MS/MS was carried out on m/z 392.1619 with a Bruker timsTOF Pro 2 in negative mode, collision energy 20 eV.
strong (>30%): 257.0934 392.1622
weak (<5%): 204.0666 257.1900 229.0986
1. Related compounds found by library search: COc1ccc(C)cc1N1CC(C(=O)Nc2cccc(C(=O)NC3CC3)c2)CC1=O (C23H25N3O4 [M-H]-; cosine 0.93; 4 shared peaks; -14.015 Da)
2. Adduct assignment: [M-H]-
3. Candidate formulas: C22H23N3O4 (+0.8 ppm), C11H26ClF2N7O4 (-2.8 ppm), C19H30ClF2NOS (-3.3 ppm), C16H31ClF3NO2S (-6.2 ppm); 99 CHNOPSFCl formulas within 10 ppm
4. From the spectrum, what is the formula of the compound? C22H23N3O4
5. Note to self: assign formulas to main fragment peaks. 257.0934 C14H13N2O3-
6. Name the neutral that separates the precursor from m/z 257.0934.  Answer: C8H9NO
7. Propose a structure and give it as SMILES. c1(OC)cccc(N2CC(C(=O)Nc3ccc(C(=O)NC4CC4)cc3)CC2=O)c1
